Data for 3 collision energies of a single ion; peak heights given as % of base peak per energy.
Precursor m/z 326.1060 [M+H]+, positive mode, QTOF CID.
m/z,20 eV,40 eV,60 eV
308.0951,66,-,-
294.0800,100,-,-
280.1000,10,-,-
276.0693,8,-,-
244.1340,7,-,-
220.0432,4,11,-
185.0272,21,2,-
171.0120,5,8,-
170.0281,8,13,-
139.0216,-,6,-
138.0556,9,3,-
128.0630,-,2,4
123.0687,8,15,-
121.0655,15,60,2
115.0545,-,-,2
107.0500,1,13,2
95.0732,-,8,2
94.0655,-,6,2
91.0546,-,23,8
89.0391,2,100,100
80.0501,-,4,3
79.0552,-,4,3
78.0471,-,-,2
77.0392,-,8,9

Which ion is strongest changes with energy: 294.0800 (C14H16NO4S+) at the low end, 89.0391 (C7H5+) at the high end.
Q: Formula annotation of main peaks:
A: 308.0951 C15H18NO4S+, 294.0800 C14H16NO4S+, 280.1000 C14H18NO3S+, 220.0432 C11H10NO2S+, 185.0272 C8H9O3S+, 170.0281 C7H8NO2S+, 123.0687 C7H9NO+, 121.0655 C8H9O+
Q: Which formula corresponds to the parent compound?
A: C15H19NO5S
Q: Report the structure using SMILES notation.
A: COCc1cccc(S(=O)(=O)N2C3CCC2C(C(=O)O)C3)c1
